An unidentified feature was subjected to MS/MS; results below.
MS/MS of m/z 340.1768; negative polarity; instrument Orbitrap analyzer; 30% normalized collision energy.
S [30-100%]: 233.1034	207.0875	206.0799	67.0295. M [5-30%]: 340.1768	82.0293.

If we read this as [M-H]-, the neutral should be 340.1768 + 1.0073 = 341.1841 Da.
Mass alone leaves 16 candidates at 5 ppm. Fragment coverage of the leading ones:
C13H23F4N5O +0.6 ppm, 100%
C18H23N5O2 -3.2 ppm, 100%
C10H25ClFN9O -4.1 ppm, 100%
Result: C18H23N5O2 (-3.2 ppm, RDBE 10). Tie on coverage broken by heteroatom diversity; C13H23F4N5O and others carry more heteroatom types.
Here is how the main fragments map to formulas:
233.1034 C11H13N4O2-, loss of C7H9N
207.0875 C9H11N4O2-, loss of C9H11N
206.0799 C9H10N4O2-, loss of C9H12N
82.0293 C4H4NO-, loss of C14H18N4O
67.0295 C3H3N2-, loss of C15H19N3O2
Fragment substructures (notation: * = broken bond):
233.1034 *CCN(CC(=O)NCCCn1ccnc1)C(*)=O
207.0875 *C(=O)N(*)CC(=O)NCCCn1ccnc1
206.0799 *C(=O)N(*)CC(=O)NCCCn1ccnc1
67.0295 *n1ccnc1
Compound: Cc1ccc(N2CCN(CC(=O)NCCCn3ccnc3)C2=O)cc1; Formula: C18H23N5O2
